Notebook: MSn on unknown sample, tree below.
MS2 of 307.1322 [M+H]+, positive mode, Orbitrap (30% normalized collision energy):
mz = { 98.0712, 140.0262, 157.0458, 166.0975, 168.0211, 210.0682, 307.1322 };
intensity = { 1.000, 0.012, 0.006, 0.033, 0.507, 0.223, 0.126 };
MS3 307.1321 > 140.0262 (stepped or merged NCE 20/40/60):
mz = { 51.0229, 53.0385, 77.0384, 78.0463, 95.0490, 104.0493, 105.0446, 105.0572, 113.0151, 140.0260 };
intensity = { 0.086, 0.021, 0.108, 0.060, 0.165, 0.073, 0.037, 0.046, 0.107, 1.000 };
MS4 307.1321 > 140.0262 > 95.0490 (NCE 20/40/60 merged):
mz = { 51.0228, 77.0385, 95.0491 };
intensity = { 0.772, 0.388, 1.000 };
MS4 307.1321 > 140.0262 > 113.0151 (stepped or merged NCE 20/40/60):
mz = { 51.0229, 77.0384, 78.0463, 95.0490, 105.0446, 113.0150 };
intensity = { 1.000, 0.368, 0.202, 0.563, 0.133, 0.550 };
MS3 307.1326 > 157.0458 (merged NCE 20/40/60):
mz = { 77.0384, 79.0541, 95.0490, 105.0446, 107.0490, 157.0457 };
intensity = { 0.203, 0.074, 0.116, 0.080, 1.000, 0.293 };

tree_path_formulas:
C15H20ClN4O+ -(C8H13N3O)-> C7H7ClN+ -(CHN)-> C6H6Cl+
FORMULA: C15H19ClN4O
SMILES: Cc1nc(C)n(C(C)CC(=O)Nc2cc(Cl)ccc2C)n1
